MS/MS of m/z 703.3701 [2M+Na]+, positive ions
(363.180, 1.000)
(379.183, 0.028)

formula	C19H24N4O2
smiles	CCNC(=O)CNC(=O)c1nc(-c2ccccc2)n2c1CCCCC2
instrument	Bruker timsTOF Pro 2
collision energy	20 eV
ccs	266.1
